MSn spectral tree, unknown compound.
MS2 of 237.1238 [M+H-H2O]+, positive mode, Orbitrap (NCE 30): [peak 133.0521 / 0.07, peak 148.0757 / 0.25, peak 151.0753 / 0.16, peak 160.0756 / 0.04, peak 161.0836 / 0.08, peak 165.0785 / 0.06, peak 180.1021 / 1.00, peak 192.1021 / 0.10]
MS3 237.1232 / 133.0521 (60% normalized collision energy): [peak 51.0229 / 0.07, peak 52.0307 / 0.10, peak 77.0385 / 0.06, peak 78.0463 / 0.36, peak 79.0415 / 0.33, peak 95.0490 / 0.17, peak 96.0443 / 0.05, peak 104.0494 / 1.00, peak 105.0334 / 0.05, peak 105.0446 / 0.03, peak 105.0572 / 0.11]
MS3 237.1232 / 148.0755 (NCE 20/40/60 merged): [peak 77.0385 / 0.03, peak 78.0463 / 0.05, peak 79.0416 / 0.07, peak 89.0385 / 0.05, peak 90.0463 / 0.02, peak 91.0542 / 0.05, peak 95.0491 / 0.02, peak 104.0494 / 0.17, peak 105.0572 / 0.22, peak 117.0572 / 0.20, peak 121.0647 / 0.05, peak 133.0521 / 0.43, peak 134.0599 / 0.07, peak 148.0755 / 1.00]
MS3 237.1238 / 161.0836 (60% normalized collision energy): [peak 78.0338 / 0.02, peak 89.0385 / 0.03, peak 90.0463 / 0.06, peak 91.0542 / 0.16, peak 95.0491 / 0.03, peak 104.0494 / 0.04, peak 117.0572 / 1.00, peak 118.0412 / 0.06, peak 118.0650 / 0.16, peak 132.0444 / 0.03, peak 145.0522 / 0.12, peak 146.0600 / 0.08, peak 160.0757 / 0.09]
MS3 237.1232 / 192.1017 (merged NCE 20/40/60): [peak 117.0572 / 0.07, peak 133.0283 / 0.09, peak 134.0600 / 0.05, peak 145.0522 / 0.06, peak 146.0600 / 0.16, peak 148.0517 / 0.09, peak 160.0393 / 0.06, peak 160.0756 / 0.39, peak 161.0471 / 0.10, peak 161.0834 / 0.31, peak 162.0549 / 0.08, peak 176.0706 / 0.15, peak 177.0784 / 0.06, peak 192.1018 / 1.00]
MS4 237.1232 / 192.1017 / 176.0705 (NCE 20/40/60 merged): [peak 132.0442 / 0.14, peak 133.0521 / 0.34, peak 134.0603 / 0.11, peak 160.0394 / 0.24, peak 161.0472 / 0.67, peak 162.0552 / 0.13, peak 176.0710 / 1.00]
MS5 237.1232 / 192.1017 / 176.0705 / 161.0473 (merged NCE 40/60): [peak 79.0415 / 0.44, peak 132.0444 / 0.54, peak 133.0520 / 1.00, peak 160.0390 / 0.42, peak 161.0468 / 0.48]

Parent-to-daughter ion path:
C12H17N2O3+, minus C4H10NO2 gives C8H7NO+
C12H17N2O3+, minus C3H7NO2 gives C9H10NO+
C12H17N2O3+, minus C2H6NO2 gives C10H11NO+
C12H17N2O3+, minus CH3NO gives C11H14NO2+, minus CH4 gives C10H10NO2+, minus CH3 gives C9H7NO2+
{"formula": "C12H18N2O4", "smiles": "COc1ccc(OC)c(C(O)CNC(=O)CN)c1", "name": "midodrine"}
